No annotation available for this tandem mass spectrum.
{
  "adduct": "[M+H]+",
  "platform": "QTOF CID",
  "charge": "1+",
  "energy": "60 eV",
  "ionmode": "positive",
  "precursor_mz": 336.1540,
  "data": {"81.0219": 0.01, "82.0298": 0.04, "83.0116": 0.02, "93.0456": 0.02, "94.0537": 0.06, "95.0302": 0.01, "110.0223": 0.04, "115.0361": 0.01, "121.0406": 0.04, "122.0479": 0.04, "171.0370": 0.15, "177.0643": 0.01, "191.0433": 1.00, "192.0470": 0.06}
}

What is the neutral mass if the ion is [M+H]+? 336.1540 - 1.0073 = 335.1467 Da.
Elemental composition C14H20F3N3O3 (+3.1 ppm, RDBE 5), picked from 45 formulas within 10 ppm.
With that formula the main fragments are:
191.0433 C7H6F3N2O+, loss of C7H15NO2
122.0479 C6H6N2O+, loss of C8H15F3NO2
Identified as n1c(C)c(C(=O)N2CC(OC)CC2COC)cn1CC(F)(F)F (molecular formula C14H20F3N3O3).
